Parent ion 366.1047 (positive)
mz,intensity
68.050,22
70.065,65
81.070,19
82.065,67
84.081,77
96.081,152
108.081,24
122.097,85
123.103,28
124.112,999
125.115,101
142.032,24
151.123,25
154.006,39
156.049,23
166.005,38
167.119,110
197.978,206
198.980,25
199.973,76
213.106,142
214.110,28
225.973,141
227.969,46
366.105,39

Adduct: [M+H]+
Formula: C17H20ClN3O2S
Diagnostic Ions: 84.081 = tetrahydropyridinium (piperidine type)
Groups: amide; tertiary amine; thioether; benzene ring; piperidine; aryl chloride
Smiles: O=C(CSc1nc2cc(Cl)ccc2o1)NC1CCN(C2CC2)CC1
Instrument: Bruker timsTOF Pro 2
Collision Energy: 40 eV
Ccs: 187.0
